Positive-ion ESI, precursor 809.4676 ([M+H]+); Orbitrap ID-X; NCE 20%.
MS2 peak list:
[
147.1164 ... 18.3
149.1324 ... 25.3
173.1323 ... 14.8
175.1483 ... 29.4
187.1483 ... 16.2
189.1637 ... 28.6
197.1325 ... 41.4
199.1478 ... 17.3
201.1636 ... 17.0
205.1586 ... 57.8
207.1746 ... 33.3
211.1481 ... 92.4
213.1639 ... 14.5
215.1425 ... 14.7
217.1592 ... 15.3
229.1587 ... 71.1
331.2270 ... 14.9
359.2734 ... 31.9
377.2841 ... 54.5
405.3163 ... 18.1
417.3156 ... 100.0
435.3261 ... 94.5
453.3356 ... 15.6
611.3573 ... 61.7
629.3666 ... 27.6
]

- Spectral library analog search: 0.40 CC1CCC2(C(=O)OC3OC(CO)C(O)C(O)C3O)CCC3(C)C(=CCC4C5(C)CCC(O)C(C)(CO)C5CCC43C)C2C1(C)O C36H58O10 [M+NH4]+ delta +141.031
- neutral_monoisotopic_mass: 808.4609
- Which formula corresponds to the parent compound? C43H68O14
- Any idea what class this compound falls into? Prenol lipids / Terpene glycosides
- Which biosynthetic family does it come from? Terpenoids; Triterpenoids; Oleanane triterpenoids
- Enter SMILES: CCC(C)C(=O)OC1C(O)C2(COC(C)=O)C(O)CC3(C)C(=CCC4C5(C)CCC(OC6OC(C(=O)O)C(O)C(O)C6O)C(C)(CO)C5CCC43C)C2CC1(C)C
- Compound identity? Gymnemic acid II
- Genus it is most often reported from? Gymnema
